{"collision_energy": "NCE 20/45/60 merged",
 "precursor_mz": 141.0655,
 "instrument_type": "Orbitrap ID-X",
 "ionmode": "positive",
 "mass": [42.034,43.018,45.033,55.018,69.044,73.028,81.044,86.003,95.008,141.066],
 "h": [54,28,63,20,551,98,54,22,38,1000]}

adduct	[M+H]+
neutral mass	140.0586
precursor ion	C6H9N2O2+
formula	C6H8N2O2
groups	carboxylic acid; imidazole
name	3-(1H-imidazol-1-yl)propanoic acid
smiles	O=C(O)CCn1ccnc1
